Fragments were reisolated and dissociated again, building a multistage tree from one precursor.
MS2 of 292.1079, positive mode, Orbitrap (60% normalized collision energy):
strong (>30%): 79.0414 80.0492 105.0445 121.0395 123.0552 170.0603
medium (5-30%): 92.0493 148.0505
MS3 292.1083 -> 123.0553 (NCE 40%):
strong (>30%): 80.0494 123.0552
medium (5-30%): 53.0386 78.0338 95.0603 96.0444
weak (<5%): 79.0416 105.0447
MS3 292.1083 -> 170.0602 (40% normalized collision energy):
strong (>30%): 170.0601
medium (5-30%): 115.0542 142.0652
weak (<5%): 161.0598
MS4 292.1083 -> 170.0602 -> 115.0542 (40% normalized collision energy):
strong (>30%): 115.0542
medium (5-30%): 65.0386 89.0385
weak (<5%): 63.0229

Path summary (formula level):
C17H14N3O2+ -(C11H7NO)-> C6H7N2O+
C17H14N3O2+ -(C6H6N2O)-> C11H8NO+ -(C2HNO)-> C9H7+
- Which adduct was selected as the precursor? [M+H]+
- Molecular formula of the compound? C17H13N3O2
- Structure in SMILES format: O=C(NN=Cc1c(O)ccc2ccccc12)c1ccncc1
